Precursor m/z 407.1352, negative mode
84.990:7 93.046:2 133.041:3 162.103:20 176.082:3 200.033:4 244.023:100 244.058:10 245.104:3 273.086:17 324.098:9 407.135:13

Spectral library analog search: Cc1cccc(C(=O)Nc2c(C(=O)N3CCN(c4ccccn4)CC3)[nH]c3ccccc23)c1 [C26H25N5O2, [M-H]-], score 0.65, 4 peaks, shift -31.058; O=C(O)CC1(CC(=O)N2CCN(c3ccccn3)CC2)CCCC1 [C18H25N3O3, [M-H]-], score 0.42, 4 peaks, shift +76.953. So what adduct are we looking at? [M-H]-. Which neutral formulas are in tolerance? C11H26F2N6O4S2 (-0.1 ppm), C16H20F4N4O4 (+1.0 ppm), C19H19F3N4O3 (+3.8 ppm); 88 CHNOPSFCl formulas within 5 ppm. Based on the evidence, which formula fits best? C19H19F3N4O3. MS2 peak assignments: 273.086 C12H12F3N2O2-, 244.023 C10H5F3NO3-, 200.033 C9H5F3NO-, 162.103 C9H12N3-, 84.990 CF3O-. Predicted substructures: amide, benzene ring, pyridine, piperazine, trifluoromethyl. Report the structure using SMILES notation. C(NC(=O)c1ccc(OC(F)(F)F)cc1)C(=O)N1CCN(c2ccccn2)CC1. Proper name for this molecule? N-{2-OXO-2-[4-(PYRIDIN-2-YL)PIPERAZIN-1-YL]ETHYL}-4-(TRIFLUOROMETHOXY)BENZAMIDE. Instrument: Orbitrap ID-X. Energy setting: NCE 30.
